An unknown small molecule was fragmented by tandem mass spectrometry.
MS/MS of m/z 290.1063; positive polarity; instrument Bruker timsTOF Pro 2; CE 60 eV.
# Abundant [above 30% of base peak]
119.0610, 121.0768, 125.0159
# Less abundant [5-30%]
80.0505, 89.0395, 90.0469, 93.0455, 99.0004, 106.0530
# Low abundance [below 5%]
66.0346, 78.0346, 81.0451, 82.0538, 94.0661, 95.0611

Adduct [M+H]+ -> M = 290.1063 - 1.0073 = 289.0990 Da
Mass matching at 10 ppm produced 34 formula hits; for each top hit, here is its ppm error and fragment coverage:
C10H13F2N5O3 +1.3 ppm, 100%
C13H15N5OS -2.4 ppm, 100%
C15H16ClN3O +2.9 ppm, 100%
C14H16N3O2P +3.5 ppm, 100%
C13H12FN5O2 +5.3 ppm, 100%
Product-ion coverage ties C15H16ClN3O with C10H13F2N5O3; formula assigned as C15H16ClN3O (+2.9 ppm, RDBE 9).
Working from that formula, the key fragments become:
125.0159 C7H6Cl+, loss of C8H11N3O; chlorobenzyl
121.0768 C7H9N2+, loss of C8H8ClNO
119.0610 C7H7N2+, loss of C8H10ClNO
106.0530 C6H6N2+, loss of C9H11ClNO
95.0611 C5H7N2+, loss of C10H10ClNO
93.0455 C5H5N2+, loss of C10H12ClNO
90.0469 C7H6+, loss of C8H11ClN3O
89.0395 C7H5+, loss of C8H12ClN3O
Thus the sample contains 2-(4-chlorophenyl)-N-[(1S)-1-(3-methylpyrazin-2-yl)ethyl]acetamide (C15H16ClN3O), drawn as Cc1nccnc1C(C)NC(=O)Cc1ccc(Cl)cc1.
